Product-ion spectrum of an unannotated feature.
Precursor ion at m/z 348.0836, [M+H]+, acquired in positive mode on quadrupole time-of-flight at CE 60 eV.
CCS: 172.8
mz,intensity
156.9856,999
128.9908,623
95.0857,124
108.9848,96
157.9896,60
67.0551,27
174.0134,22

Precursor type [M+H]+; M(neutral) = 348.0836 - 1.0073 = 347.0763 Da.
There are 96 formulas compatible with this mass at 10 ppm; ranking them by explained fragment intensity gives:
C12H13F3N5O2P +1.2 ppm, 100%
C15H19ClFNO3S +1.4 ppm, 100%
C16H12ClF2N5 +4.0 ppm, 100%
C15H19ClFNO3S and C16H12ClF2N5 tie on the fragments. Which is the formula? C15H19ClFNO3S (+1.4 ppm, RDBE 6).
Observed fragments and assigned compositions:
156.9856 C7H3ClFO+, loss of C8H17NO2S
128.9908 C6H3ClF+, loss of C9H17NO3S
95.0857 C7H11+, loss of C8H9ClFNO3S
Result: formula C15H19ClFNO3S, SMILES CS(=O)(=O)CC1CCC(NC(=O)c2ccc(F)cc2Cl)CC1
